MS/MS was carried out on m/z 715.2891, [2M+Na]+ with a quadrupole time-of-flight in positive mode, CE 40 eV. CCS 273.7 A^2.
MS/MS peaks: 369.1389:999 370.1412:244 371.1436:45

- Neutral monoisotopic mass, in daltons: 346.1493
- Neutral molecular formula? C19H20F2N2O2
